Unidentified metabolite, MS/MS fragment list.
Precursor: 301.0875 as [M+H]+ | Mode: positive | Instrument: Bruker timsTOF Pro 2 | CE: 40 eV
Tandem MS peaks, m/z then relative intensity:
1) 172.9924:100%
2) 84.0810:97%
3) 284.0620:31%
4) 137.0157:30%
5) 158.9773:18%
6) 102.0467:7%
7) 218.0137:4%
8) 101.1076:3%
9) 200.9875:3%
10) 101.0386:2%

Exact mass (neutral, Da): 300.0796. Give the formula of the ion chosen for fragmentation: C14H19Cl2N2O+. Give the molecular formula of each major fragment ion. 284.0620 C14H16Cl2NO+; 172.9924 C8H7Cl2+; 84.0810 C5H10N+. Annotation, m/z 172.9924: C8H7Cl2+. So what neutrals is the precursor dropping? H3N (ammonia) to 284.0620. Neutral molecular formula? C14H18Cl2N2O. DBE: 6. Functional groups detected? amide; primary amine; benzene ring; pyrrolidine; aryl chloride. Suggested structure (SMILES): NCC1CCCN1C(=O)CCc1cccc(Cl)c1Cl.
